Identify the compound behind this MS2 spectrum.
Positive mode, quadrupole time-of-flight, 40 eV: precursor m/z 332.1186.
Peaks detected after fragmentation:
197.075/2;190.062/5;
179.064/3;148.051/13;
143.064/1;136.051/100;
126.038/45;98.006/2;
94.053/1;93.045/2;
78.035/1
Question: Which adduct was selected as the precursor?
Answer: [M+H]+
Question: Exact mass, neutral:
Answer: 331.1103
Question: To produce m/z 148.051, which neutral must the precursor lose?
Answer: C8H12N2OS
Question: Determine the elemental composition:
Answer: C15H17N5O2S
Question: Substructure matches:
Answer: amide, pyridine, thiazole
Question: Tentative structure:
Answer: O=C(CCn1nc2ccccn2c1=O)NCCCc1nccs1
